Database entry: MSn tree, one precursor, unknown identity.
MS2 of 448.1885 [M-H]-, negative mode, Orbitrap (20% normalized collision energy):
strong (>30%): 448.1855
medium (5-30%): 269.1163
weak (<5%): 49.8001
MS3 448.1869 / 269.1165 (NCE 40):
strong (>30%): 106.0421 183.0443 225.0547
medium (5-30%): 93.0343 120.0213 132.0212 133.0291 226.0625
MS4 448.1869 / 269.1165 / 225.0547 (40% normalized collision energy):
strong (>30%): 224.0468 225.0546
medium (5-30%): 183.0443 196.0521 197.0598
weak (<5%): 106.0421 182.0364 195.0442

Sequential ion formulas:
C25H26N3O5-, minus C10H11O3 gives C15H15N3O2-, minus C3H8 gives C12H7N3O2-
1. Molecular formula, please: C25H27N3O5
2. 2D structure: CCCOc1ccc(C(O)=C2C(=O)C(=O)N(CCCn3ccnc3)C2c2ccc(C)o2)cc1
